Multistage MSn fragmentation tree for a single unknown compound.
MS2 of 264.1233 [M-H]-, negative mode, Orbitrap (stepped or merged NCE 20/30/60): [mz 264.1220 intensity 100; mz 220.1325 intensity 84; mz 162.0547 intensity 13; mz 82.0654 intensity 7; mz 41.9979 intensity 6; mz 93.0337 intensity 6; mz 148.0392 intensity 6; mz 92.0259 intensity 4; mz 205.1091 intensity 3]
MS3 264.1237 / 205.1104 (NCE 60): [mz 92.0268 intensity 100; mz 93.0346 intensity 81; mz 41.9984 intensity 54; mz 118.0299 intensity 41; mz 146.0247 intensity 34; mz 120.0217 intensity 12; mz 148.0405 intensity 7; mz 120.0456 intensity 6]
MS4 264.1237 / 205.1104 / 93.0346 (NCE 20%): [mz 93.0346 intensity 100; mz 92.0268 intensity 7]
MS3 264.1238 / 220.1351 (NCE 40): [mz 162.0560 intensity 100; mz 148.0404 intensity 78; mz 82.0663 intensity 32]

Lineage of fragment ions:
C14H18NO4-, minus C2H3O2 gives C12H15NO2-, minus C6H10NO gives C6H5O-
C14H18NO4-, minus CO2 gives C13H18NO2-
Q: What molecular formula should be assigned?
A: C14H19NO4
Q: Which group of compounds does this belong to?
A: Organic acids and derivatives > Carboxylic acids and derivatives > Amino acids, peptides, and analogues
Q: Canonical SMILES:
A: COc1ccc(C(=O)NC(CC(C)C)C(=O)O)cc1
